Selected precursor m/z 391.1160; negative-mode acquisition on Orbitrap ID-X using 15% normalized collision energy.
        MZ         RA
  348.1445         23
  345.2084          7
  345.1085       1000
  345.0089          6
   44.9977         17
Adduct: [M+HCOO]-
Formula: C18H14N6O2
Smiles: Nc1nc(N)c2nc(-c3cccc(O)c3)c(-c3cccc(O)c3)nc2n1
Name: 6,7-Bis(3-hydroxyphenyl)pteridine-2,4-diamine
